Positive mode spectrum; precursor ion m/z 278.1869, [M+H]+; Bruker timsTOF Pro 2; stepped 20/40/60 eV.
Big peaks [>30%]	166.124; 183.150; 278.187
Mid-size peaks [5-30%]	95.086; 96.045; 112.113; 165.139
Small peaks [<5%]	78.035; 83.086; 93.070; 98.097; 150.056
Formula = C15H23N3O2
Smiles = CC1CCCN(C(=O)CCn2ccccc2=O)C1CN
